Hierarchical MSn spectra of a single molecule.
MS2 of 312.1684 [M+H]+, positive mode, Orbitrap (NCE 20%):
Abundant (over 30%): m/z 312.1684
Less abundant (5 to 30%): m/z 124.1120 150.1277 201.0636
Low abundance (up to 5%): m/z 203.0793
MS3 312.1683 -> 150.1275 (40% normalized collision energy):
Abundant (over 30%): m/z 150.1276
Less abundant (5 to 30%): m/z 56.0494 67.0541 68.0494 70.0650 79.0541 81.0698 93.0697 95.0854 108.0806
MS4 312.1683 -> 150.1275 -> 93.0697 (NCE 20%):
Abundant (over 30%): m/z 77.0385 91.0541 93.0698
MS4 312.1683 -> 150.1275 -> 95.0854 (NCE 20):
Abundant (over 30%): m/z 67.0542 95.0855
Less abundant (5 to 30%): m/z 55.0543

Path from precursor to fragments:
C16H21F3N3+ -(C6H5F3N2)-> C10H16N+ -(C3H7N)-> C7H9+
C16H21F3N3+ -(C6H5F3N2)-> C10H16N+ -(C3H5N)-> C7H11+
- Which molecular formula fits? C16H20F3N3
- In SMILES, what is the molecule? FC(F)(F)c1cccnc1N1CC(N2CC3CCCC3C2)C1
- Identity: 2-(3-{octahydrocyclopenta[c]pyrrol-2-yl}azetidin-1-yl)-3-(trifluoromethyl)pyridine
